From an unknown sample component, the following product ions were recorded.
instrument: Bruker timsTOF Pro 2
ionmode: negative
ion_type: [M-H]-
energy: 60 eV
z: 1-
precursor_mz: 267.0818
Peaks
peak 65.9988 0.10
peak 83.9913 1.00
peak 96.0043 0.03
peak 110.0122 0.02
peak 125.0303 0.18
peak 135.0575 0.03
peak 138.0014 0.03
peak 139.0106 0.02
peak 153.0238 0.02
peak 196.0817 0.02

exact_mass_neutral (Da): 268.0882
Identify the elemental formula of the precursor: C12H15N2O3S-
Annotate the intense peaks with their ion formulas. 138.0014 C6H4NOS-, 83.9913 C3H2NS-
Formula: C12H16N2O3S
Key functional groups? carboxylic acid, amide, pyrrolidine, thiazole
Enter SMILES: CCCC1(C(=O)O)CCCN1C(=O)c1cncs1
